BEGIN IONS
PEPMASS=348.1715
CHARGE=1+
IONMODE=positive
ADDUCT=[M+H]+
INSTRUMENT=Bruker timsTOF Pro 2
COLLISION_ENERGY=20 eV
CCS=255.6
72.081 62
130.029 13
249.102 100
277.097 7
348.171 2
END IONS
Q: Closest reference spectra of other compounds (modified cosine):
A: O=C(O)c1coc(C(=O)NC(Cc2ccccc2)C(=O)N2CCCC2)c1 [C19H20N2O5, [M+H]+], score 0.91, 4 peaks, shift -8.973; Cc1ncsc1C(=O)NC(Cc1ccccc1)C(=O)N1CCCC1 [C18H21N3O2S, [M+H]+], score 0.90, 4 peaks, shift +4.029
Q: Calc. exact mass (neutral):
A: 347.1634
Q: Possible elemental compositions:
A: C21H21N3O2 (+2.4 ppm), C20H26ClNO2 (-2.8 ppm), C10H21N9O5 (-6.7 ppm); 52 CHNOPSFCl formulas within 10 ppm
Q: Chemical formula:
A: C21H21N3O2
Q: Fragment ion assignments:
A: 249.102 C16H13N2O+, 130.029 C8H4NO+, 72.081 C4H10N+
Q: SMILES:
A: N#Cc1cccc(C(=O)NC(Cc2ccccc2)C(=O)N2CCCC2)c1
